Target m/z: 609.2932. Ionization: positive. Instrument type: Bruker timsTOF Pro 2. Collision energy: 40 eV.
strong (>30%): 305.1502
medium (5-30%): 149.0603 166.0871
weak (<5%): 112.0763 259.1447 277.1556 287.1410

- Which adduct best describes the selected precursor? [2M+H]+
- Elemental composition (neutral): C16H20N2O4
- Product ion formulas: 305.1502 C16H21N2O4+; 166.0871 C9H12NO2+; 149.0603 C9H9O2+
- Annotated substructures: amide; lactam; benzene ring
- Candidate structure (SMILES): O=C1CCCCC(C(=O)NCCc2ccc3c(c2)OCO3)N1
